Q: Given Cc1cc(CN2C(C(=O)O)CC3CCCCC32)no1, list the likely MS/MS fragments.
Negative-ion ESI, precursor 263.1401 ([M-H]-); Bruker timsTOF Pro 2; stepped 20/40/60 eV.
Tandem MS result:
82.0300 -- 999
168.1032 -- 148
219.1498 -- 161
263.1409 -- 85
CCS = 164.8
